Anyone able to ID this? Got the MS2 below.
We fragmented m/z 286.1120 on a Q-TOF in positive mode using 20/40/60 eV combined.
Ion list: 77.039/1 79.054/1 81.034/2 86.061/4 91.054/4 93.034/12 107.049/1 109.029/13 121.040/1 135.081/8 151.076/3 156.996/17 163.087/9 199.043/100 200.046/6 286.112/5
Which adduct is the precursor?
[M+H]+
Computed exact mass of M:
285.1035
The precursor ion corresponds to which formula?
C13H20NO4S+
Exercise: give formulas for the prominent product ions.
199.043 C9H11O3S+; 156.996 C6H5O3S+; 135.081 C9H11O+; 93.034 C6H5O+; 91.054 C7H7+; 86.061 C4H8NO+
Write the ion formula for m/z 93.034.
C6H5O+
Parent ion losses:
C4H9NO (morpholine) to 199.043
Proposed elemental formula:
C13H19NO4S
What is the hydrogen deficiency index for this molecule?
5
Notes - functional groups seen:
sulfonamide; benzene ring; morpholine
Proposed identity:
4-(4-propoxybenzenesulfonyl)morpholine
What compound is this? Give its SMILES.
CCCOc1ccc(S(=O)(=O)N2CCOCC2)cc1
